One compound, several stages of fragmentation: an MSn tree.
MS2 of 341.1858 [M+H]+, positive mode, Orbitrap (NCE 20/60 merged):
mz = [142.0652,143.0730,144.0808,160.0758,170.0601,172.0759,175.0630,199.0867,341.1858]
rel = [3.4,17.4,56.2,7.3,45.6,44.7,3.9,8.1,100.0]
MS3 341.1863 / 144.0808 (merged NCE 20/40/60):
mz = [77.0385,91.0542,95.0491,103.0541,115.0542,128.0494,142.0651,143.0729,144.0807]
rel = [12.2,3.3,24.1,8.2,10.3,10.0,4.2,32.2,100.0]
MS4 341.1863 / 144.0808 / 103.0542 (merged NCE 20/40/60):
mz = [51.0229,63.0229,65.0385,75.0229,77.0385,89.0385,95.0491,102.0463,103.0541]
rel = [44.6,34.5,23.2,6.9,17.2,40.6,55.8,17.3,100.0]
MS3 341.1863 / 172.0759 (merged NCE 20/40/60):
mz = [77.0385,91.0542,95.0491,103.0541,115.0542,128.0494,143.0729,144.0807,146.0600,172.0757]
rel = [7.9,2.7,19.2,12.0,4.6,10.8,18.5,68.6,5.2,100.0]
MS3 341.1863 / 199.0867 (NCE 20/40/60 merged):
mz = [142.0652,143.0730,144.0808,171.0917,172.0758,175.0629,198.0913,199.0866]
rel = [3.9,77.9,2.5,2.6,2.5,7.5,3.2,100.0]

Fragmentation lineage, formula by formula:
C20H25N2O3+, minus C10H15NO3 gives C10H10N+, minus C2H3N gives C8H7+
C20H25N2O3+, minus C9H15NO2 gives C11H10NO+
C20H25N2O3+, minus C8H14O2 gives C12H11N2O+
Q: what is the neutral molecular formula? C20H24N2O3. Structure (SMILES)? Cc1ccc2cc(C(=O)N3CC(C)OC4(CCOCC4)C3)ccc2n1.
